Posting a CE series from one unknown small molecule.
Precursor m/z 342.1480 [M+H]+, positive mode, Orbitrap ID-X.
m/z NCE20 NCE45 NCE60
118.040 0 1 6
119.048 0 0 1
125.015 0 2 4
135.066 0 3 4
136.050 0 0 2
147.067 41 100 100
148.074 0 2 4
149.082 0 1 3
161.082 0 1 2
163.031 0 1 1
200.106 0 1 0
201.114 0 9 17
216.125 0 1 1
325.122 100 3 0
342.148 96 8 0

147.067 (C7H7N4+) becomes the base peak at high energy, while 325.122 (C18H18ClN4+) holds that role at low energy.
fragments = 325.122 C18H18ClN4+, 201.114 C11H13N4+, 147.067 C7H7N4+
formula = C18H20ClN5
smiles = NC1(Cc2ccc(Cl)cc2)CCN(c2ncnc3[nH]ccc23)CC1
